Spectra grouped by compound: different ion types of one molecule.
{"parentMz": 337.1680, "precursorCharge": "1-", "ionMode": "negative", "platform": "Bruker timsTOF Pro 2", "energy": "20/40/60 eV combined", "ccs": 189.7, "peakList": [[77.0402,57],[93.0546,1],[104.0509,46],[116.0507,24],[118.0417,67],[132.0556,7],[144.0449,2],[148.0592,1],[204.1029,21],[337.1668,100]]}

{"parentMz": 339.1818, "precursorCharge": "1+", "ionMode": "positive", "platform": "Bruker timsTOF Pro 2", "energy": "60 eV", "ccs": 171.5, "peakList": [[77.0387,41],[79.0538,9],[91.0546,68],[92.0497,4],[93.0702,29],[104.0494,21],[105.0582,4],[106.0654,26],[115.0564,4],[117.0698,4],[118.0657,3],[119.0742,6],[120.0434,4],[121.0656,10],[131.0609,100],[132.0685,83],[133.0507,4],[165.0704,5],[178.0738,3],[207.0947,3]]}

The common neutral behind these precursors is 338.1753 from 337.1680 as [M-H]-; 338.1745 from 339.1818 as [M+H]+.
Deduce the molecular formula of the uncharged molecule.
C19H22N4O2
Fragment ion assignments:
from the [M+H]+ precursor, 106.0654 C7H8N+, 104.0494 C7H6N+, 93.0702 C7H9+, 91.0546 C7H7+, 77.0387 C6H5+
Which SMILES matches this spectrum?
CC(C)OCc1ccc(CNC(=O)Cn2nnc3ccccc32)cc1
